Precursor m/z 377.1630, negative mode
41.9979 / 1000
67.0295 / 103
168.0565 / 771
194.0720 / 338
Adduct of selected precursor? [M-H]-. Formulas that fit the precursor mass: C16H31ClF3O2P (+0.1 ppm), C18H23FN4O4 (-0.2 ppm), C14H27F4N2O3P (+1.9 ppm), C11H20F6N8 (-3.3 ppm), C13H27ClN8OS (-3.8 ppm); 45 CHNOPSFCl formulas within 5 ppm. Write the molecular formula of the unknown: C18H23FN4O4. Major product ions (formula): 41.9979 CNO-. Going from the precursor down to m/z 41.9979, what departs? C17H22FN3O3. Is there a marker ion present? 41.9979 = cyanate. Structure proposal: Cc1nc(N2CCN(C(=O)c3ccc(COC(C)C)o3)CC2)[nH]c(=O)c1F. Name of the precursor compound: 5-fluoro-6-methyl-2-(4-{5-[(propan-2-yloxy)methyl]furan-2-carbonyl}piperazin-1-yl)-3,4-dihydropyrimidin-4-one. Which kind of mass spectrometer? Orbitrap ID-X. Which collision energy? NCE 45.
